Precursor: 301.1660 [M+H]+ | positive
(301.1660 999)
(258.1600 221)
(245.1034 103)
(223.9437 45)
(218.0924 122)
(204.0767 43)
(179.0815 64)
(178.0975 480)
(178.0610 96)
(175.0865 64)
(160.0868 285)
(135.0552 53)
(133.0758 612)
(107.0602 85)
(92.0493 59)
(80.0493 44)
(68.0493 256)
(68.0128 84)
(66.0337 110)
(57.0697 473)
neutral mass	300.1586
formula	C16H20N4O2
precursor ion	C16H21N4O2+
groups	amide, pyrimidine
smiles	Cc1cc(C(=O)Nc2cc(C(C)(C)C)no2)nc(C2CC2)n1
instrument	Orbitrap ID-X, MSn scans merged into one pseudo-MS2
collision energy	stepped or merged NCE 20/30/40/60
